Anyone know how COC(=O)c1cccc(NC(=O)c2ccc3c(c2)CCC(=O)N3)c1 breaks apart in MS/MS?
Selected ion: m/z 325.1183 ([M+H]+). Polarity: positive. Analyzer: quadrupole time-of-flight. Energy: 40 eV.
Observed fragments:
+++ >30%: 174.056. ++ 5-30%: 118.065 146.061. + <5%: 222.092 293.093.
